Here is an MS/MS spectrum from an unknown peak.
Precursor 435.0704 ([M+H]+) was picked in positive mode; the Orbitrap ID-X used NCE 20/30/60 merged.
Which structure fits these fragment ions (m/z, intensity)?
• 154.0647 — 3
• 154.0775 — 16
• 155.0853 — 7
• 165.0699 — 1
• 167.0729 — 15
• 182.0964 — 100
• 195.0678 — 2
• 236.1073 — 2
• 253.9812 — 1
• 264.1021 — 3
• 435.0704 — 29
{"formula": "C23H19BrN2O2", "groups": "amide, lactam, benzene ring, aryl bromide", "smiles": "O=C(Nc1ccccc1Br)C1CC(=O)N(c2ccc3c4c(cccc24)CC3)C1"}
